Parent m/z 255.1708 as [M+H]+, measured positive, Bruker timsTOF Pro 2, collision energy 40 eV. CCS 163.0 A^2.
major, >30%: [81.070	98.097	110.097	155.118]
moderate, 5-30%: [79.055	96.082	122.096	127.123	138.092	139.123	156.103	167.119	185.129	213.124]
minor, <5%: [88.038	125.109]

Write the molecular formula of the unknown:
C13H22N2O3
Deduce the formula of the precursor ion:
C13H23N2O3+
Formula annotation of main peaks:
185.129 C9H17N2O2+; 167.119 C9H15N2O+; 155.118 C8H15N2O+; 138.092 C8H12NO+; 110.097 C7H12N+; 98.097 C6H12N+; 96.082 C6H10N+; 81.070 C6H9+
Connectivity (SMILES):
CC(C)OCC(=O)N1CC(=O)NC2CCCCC21
